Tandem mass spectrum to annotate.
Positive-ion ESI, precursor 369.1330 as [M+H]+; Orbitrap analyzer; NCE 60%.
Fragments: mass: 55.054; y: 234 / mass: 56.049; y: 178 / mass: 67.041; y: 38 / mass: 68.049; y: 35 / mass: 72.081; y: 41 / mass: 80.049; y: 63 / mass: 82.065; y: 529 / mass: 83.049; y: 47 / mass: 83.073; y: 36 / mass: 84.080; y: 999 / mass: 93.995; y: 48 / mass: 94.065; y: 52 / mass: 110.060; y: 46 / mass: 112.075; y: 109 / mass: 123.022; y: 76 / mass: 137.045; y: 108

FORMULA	C14H20N6O4S
SMILES	CCOc1cnc(-c2noc(C3CCN(S(=O)(=O)NC)CC3)n2)cn1
